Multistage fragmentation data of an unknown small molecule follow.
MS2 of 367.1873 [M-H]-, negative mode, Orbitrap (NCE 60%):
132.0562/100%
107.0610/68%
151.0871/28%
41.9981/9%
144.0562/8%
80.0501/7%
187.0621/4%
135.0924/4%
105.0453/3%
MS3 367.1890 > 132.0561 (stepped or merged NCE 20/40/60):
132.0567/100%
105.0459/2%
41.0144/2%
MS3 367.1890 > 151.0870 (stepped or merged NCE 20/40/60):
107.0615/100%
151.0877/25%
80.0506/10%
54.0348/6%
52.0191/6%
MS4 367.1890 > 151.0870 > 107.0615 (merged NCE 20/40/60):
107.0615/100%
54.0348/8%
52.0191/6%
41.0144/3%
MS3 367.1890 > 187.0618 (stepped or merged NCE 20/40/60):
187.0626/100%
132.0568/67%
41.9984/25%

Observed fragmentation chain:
C19H23N6O2- -(C12H17N3O2)-> C7H6N3-
C19H23N6O2- -(C11H12N4O)-> C8H11N2O- -(C2H4O)-> C6H7N2-
C19H23N6O2- -(C10H16N2O)-> C9H7N4O-
- From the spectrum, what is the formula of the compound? C19H24N6O2
- Putative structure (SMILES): CCn1nc2c(c1C(=O)NCc1nnc3ccc(C)cn13)CC(C)OC2C
